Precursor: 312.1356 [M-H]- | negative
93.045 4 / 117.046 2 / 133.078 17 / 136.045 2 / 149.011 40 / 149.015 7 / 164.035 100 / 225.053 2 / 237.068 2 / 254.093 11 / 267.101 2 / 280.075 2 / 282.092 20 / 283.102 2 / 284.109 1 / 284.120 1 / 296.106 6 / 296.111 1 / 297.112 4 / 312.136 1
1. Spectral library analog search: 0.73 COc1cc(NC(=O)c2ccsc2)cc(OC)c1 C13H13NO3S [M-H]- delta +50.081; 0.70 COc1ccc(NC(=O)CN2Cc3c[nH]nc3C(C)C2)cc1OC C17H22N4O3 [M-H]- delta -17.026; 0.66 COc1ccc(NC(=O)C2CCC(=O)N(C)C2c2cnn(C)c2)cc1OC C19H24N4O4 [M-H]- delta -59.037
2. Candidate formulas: C8H21FN7O3P (+0.4 ppm), C17H19N3O3 (+0.8 ppm), C10H24FN5OS2 (+7.2 ppm), C9H24ClN7OS (-7.3 ppm); 36 CHNOPSFCl formulas within 10 ppm
3. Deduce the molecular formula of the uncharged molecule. C17H19N3O3
4. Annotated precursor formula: C17H18N3O3-
5. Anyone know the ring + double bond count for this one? 10
6. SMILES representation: c1nc(NC2CC2)ccc1C(=O)Nc1cc(OC)cc(OC)c1
7. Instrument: Bruker timsTOF Pro 2
8. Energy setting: 40 eV
9. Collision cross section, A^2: 186.0
